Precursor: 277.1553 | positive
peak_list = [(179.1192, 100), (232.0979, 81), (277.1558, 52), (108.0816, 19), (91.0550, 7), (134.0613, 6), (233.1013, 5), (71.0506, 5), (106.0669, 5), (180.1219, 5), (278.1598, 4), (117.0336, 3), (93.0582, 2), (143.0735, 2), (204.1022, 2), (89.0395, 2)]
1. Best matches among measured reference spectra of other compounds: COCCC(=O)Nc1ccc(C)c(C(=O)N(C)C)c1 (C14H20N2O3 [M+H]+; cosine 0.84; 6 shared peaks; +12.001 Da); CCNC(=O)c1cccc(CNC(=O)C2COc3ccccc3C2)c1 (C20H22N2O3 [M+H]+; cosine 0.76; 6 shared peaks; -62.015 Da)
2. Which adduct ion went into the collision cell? [M+H]+
3. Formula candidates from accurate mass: C15H20N2O3 (+2.3 ppm), C13H17FN6 (-6.7 ppm), C8H17FN8O2 (+7.9 ppm); 14 CHNOPSFCl formulas within 10 ppm
4. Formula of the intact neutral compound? C15H20N2O3
5. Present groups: amide, benzene ring
6. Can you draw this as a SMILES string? CCNC(=O)c1ccc(C)c(NC(=O)C2CCCO2)c1
7. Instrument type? Bruker timsTOF Pro 2
8. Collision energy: 20/40/60 eV combined
9. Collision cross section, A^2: 169.0
